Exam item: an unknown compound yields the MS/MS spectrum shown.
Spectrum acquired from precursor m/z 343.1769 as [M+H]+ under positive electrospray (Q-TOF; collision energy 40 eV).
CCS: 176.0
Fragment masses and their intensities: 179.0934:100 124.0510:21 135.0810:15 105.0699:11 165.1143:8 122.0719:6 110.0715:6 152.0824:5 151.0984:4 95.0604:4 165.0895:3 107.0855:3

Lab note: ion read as [M+H]+, so M = 343.1769 - 1.0073 = 342.1696 Da.
Formula: C18H22N4O3, +1.3 ppm, RDBE 10 (one of 49 candidates at 10 ppm).
Assigned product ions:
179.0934 C8H11N4O+, loss of C10H12O2
165.1143 C8H13N4+, loss of C10H10O3
135.0810 C9H11O+, loss of C9H12N4O2
124.0510 C5H6N3O+, loss of C13H17NO2
122.0719 C6H8N3+, loss of C12H15NO3
110.0715 C5H8N3+, loss of C13H15NO3
105.0699 C8H9+, loss of C10H14N4O3
Suggested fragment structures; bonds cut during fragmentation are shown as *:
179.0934 *N1CCN(c2cnn(C)c2)C(=O)C1
135.0810 *COc1cc(C)ccc1C
124.0510 *C(=O)N(*)c1cnn(C)c1
122.0719 *CCN(*)c1cnn(C)c1
It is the C18H22N4O3 compound drawn as Cc1ccc(C)c(OCC(=O)N2CCN(c3cnn(C)c3)C(=O)C2)c1.
